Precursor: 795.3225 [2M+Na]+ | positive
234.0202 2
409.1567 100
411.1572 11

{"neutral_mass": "386.1664", "formula": "C21H26N2O3S", "groups": "sulfone; urea; benzene ring; pyrrolidine", "smiles": "Cc1ccc(C2CC(C)N(C(=O)NCc3ccccc3S(C)(=O)=O)C2)cc1", "instrument": "Bruker timsTOF Pro 2", "collision_energy": "40 eV", "ccs": "283.9"}
